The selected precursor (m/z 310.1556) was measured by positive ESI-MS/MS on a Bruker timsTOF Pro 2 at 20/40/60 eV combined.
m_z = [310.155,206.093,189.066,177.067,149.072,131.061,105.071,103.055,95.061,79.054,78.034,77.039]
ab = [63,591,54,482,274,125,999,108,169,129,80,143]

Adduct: [M+H]+
Neutral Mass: 309.1477
Candidate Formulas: C13H22F3N3S (-1.1 ppm), C18H19N3O2 (+1.9 ppm), C8H17F2N9O2 (+3.2 ppm), C17H24ClNO2 (-4.0 ppm), C13H20ClN7 (+4.7 ppm); 27 CHNOPSFCl formulas within 10 ppm
Formula: C18H19N3O2
Diagnostic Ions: 77.039 = phenyl
Rdbe: 11
Smiles: c1(NC(=O)C2CC(=O)N(C(C)c3ccccc3)C2)ccccn1
